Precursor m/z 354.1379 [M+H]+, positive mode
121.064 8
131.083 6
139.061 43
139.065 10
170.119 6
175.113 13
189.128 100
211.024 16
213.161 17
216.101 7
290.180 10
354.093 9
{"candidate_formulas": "C17H23NO5S (+2.6 ppm), C12H24ClF4N3S (-2.7 ppm), C12H23F4NO4S (+6.3 ppm), C12H21F2N5O3S (-7.6 ppm), C9H22ClF2N5O5 (+8.1 ppm); 67 CHNOPSFCl formulas within 10 ppm", "formula": "C17H23NO5S", "name": "2-{1-[2-(2,3-dihydro-1-benzofuran-5-yl)ethanesulfonyl]piperidin-2-yl}acetic acid", "smiles": "O=C(O)CC1CCCCN1S(=O)(=O)CCc1ccc2c(c1)CCO2", "instrument": "Bruker timsTOF Pro 2", "collision_energy": "20 eV", "ccs": "185.4"}
